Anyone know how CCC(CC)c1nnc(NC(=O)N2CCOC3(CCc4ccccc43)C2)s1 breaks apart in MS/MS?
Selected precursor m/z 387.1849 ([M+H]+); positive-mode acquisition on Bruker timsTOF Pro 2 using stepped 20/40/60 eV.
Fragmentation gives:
- 117.0703 | 0.03 C9H9+;
- 127.9917 | 0.08 C3H2N3OS+;
- 128.0623 | 0.05 C10H8+;
- 129.0702 | 0.17 C10H9+;
- 154.0072 | 0.16 C5H4N3OS+;
- 169.0307 | 0.07;
- 172.0907 | 0.07 C7H14N3S+;
- 190.1229 | 0.19 C12H16NO+;
- 198.0704 | 1.00 C8H12N3OS+;
- 387.1861 | 0.68 C20H27N4O2S+
